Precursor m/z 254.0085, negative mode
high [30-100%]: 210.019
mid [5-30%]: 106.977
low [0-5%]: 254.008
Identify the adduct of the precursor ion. [M-H]-. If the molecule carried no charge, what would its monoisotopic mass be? 255.0166. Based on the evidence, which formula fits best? C11H7F2NO2S. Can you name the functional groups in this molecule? carboxylic acid, benzene ring, thiazole. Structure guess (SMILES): O=C(O)c1sc(-c2ccccc2)nc1C(F)F. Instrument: Orbitrap ID-X. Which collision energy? 15% (normalized).
